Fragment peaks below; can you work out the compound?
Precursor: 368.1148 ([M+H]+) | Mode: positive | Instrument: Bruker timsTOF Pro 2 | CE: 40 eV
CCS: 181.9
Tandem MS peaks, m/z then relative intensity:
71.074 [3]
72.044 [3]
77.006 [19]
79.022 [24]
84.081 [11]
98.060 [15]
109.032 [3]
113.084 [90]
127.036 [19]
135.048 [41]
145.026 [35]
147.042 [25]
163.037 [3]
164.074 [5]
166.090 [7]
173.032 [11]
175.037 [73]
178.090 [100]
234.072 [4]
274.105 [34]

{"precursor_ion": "C15H21F3NO4S+", "formula": "C15H20F3NO4S", "rdbe": "5", "smiles": "CCS(=O)(=O)CC(C)N(C)C(=O)COc1ccc(C(F)(F)F)cc1", "name": "N-[1-(ethanesulfonyl)propan-2-yl]-N-methyl-2-[4-(trifluoromethyl)phenoxy]acetamide"}
